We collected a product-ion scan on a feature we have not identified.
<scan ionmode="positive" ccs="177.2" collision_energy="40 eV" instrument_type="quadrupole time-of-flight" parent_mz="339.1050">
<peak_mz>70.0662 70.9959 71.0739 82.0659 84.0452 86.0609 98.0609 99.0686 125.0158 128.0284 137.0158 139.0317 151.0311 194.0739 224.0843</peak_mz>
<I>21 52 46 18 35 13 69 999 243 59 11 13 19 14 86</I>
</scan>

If [M+H]+ is correct, the neutral compound is 339.1050 - 1.0073 = 338.0977 Da.
Filtering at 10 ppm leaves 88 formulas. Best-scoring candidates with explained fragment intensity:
C10H16F2N6O3S +1.4 ppm, 100%
C13H18N6OS2 -1.9 ppm, 100%
C15H19ClN4OS +2.7 ppm, 100%
C15H13F3N4O2 -4.0 ppm, 100%
Both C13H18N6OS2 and C15H19ClN4OS rationalize the MS/MS pattern to the same extent, and the correct formula is C15H19ClN4OS (+2.7 ppm, RDBE 8).
Fragment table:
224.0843 C12H15ClNO+, loss of C3H5N3S
128.0284 C4H6N3S+, loss of C11H14ClNO
125.0158 C7H6Cl+, loss of C8H14N4OS; chlorobenzyl
98.0609 C5H8NO+, loss of C10H12ClN3S
71.0739 C4H9N+, loss of C11H11ClN3OS
Fragments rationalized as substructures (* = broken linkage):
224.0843 *C(c1ccc(Cl)cc1)C1CN(C)CCO1
128.0284 *C(*)NCc1csnn1
125.0158 *C(*)c1ccc(Cl)cc1
98.0609 *C1CN(C)CCO1
We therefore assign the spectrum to CN1CCOC(C(NCc2csnn2)c2ccc(Cl)cc2)C1, a compound of formula C15H19ClN4OS.
